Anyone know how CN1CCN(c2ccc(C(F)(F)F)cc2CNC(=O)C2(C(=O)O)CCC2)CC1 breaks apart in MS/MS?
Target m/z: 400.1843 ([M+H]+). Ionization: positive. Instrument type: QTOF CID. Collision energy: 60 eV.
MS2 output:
242.1032:65
214.0845:100
199.0607:36
198.0536:34
186.0530:77
166.0470:88
145.0891:35
70.0654:38
CCS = 187.6
